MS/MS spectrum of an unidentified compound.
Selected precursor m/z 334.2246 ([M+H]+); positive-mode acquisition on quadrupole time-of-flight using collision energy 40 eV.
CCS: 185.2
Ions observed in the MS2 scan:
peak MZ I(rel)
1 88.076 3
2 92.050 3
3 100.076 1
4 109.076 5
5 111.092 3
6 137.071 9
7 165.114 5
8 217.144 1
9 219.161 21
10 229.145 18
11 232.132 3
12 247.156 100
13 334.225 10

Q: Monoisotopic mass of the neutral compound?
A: 333.2165
Q: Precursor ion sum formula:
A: C17H28N5O2+
Q: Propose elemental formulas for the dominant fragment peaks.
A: 247.156 C13H19N4O+, 229.145 C13H17N4+, 219.161 C12H19N4+, 165.114 C8H13N4+, 137.071 C7H9N2O+, 109.076 C6H9N2+
Q: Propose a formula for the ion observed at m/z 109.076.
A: C6H9N2+
Q: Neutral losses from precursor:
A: C4H9NO (morpholine) to 247.156
Q: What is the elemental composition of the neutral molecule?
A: C17H27N5O2
Q: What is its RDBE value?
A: 7
Q: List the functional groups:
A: amide, aniline nitrogen, morpholine, pyrrolidine
Q: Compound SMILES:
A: CCc1nnc(N2CC(C)C(C(=O)N3CCOCC3)C2)nc1CC
Q: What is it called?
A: 5,6-diethyl-3-[(3S,4S)-3-methyl-4-(morpholine-4-carbonyl)pyrrolidin-1-yl]-1,2,4-triazine
